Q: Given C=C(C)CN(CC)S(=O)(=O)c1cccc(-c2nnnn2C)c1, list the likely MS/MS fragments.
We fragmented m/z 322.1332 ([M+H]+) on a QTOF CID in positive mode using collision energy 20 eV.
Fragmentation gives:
# Product m/z,Abund
84.0807,6.6
90.0347,3.7
98.0971,87.2
99.1046,26.5
131.0611,65.9
159.0675,10.1
179.0280,3.2
182.0274,18.8
195.0229,4.3
223.0286,5.2
225.0447,22.4
265.1007,48.6
267.0995,3.3
279.1166,78.1
281.1155,5.5
322.1339,100.0
CCS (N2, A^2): 176.3
